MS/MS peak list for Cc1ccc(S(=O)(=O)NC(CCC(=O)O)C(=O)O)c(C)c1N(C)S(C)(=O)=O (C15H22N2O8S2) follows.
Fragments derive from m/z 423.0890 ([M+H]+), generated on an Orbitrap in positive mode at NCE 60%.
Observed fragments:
56.0492 4 C3H6N+
84.0440 43 C4H6NO+
101.0341 4
106.0648 8
108.0801 5
117.0570 3
120.0803 9
121.0881 100
132.0803 8 C9H10N+
133.0881 4 C9H11N+
136.0754 4
147.0675 6
148.0751 4
150.0909 14
